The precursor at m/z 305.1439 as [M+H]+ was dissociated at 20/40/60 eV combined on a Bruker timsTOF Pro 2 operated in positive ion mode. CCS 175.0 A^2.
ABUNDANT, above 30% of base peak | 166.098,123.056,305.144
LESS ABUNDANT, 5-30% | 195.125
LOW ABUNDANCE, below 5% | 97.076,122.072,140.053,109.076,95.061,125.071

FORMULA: C15H20N4OS
GROUPS: amide; tertiary amine; thiophene; pyrazole
SMILES: c1csc2c1CN(CCNC(=O)c1cc(C)nn1C)CC2
